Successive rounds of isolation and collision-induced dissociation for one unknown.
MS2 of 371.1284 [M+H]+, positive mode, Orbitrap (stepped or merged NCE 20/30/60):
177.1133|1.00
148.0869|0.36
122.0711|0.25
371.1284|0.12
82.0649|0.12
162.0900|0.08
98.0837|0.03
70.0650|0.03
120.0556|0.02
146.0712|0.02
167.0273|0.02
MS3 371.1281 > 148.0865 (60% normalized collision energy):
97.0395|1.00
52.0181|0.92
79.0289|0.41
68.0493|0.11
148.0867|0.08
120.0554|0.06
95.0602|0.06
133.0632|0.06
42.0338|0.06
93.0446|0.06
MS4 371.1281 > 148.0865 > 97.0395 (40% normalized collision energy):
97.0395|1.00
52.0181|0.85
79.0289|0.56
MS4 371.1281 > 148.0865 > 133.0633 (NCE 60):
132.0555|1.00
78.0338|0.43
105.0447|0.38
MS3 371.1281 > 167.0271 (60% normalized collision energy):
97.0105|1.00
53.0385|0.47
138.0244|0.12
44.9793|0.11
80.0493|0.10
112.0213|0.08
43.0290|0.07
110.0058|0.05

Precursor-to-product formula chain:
C17H19N6O2S+ -(C9H9N3O2S)-> C8H10N3+ -(CH3)-> C7H7N3+
C17H19N6O2S+ -(C10H12N4O)-> C7H7N2OS+
formula	C17H18N6O2S
smiles	O=C(CN1CCN(c2cnccn2)CC1)Nc1nc(-c2ccco2)cs1
